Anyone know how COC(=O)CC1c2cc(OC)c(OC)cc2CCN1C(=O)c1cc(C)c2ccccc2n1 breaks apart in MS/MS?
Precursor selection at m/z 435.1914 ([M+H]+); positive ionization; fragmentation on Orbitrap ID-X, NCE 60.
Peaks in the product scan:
mz 115.054 intens 6 <C9H7+>; mz 142.065 intens 25 <C10H8N+>; mz 158.073 intens 5 <C11H10O+>; mz 160.076 intens 100 <C10H10NO+>; mz 174.068 intens 6 <C11H10O2+>; mz 175.076 intens 4 <C11H11O2+>; mz 185.084 intens 15 <C12H11NO+>; mz 189.091 intens 6 <C12H13O2+>; mz 201.078 intens 2 <C12H11NO2+>; mz 216.102 intens 5 <C13H14NO2+>; mz 217.086 intens 2 <C13H13O3+>
